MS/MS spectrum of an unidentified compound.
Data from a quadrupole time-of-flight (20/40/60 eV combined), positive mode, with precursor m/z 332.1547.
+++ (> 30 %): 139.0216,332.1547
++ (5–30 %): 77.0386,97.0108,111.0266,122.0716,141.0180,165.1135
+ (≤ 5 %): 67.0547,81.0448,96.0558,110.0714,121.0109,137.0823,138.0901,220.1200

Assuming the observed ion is [M+H]+, M is 332.1547 - 1.0073 = 331.1474 Da.
Taking C16H21N5OS from the 42 candidates at 10 ppm (+2.2 ppm error, RDBE 9).
Fragment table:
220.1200 C10H14N5O+, loss of C6H8S
165.1135 C8H13N4+, loss of C8H9NOS
139.0216 C7H7OS+, loss of C9H15N5
137.0823 C6H9N4+, loss of C10H13NOS
122.0716 C6H8N3+, loss of C10H14N2OS
111.0266 C6H7S+, loss of C10H15N5O
97.0108 C5H5S+, loss of C11H17N5O
77.0386 C6H5+, loss of C10H17N5OS
The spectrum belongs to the C16H21N5OS compound CCc1ccsc1C(=O)N1CC(N2CCn3c(C)nnc3C2)C1.
